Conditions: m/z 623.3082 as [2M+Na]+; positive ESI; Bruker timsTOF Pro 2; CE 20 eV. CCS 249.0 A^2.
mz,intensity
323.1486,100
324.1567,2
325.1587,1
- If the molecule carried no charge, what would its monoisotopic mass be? 300.1586
- Molecular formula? C16H20N4O2
